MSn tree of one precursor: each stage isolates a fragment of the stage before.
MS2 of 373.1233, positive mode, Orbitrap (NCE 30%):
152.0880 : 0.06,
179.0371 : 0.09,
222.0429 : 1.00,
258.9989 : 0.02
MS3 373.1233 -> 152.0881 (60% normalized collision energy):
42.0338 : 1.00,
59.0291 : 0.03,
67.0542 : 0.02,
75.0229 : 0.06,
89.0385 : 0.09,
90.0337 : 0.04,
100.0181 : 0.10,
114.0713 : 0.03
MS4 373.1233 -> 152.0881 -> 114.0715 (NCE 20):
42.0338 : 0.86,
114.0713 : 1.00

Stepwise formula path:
C16H20ClF2N4O2+ -(C10H8ClN3O)-> C6H12F2NO+ -(FH3O)-> C6H9FN+
Adduct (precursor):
[M+H]+
Deduce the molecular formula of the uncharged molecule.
C16H19ClF2N4O2
Assigned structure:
Cn1c(CNC(=O)N2CCC(F)(F)C(CO)C2)nc2cccc(Cl)c21
